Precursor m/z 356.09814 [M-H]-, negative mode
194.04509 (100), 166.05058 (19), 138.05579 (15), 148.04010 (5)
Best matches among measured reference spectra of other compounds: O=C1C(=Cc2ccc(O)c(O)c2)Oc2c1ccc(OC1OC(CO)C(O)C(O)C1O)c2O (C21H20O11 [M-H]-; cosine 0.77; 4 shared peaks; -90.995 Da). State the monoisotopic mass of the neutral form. 357.1060. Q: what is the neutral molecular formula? C15H19NO9. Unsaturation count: 7. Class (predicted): Organic oxygen compounds > Organooxygen compounds > Carbohydrates and carbohydrate conjugates. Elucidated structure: COc1ccc2c(c1)OC(OC1OC(CO)C(O)C(O)C1O)C(=O)N2. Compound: (2S,3R,4S,5S,6R)-2-[[(2R)-3-hydroxy-7-methoxy-2H-1,4-benzoxazin-2-yl]oxy]-6-(hydroxymethyl)oxane-3,4,5-triol. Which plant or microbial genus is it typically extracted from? Zea. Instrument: Orbitrap ID-X. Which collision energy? NCE 30.
